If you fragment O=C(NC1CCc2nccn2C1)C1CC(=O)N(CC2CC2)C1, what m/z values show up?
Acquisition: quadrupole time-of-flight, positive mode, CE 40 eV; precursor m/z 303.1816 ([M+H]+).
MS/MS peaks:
121.0766 (999, C7H9N2+), 220.1096 (978, C11H14N3O2+), 232.1088 (432, C12H14N3O2+), 303.1825 (276, C16H23N4O2+), 139.0873 (274, C7H11N2O+), 192.1137 (209, C10H14N3O+), 138.1043 (153, C7H12N3+), 218.0928 (133, C11H12N3O2+)
CCS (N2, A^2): 166.8
